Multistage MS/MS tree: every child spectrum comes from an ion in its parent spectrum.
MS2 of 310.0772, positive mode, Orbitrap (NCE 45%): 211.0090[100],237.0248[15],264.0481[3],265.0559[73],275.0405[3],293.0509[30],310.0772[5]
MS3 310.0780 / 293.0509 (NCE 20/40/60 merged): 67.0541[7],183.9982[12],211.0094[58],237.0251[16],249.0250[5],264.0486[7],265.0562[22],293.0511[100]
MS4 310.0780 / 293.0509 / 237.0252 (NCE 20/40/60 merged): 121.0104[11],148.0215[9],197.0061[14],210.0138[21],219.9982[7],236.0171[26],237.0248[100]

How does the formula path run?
C14H17ClN3OS+, minus H3N gives C14H14ClN2OS+, minus C3H4O gives C11H10ClN2S+
1. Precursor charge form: [M+H]+
2. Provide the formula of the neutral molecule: C14H16ClN3OS
3. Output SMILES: Cc1cc(Cl)cc2sc(N3CCC(C(N)=O)CC3)nc12
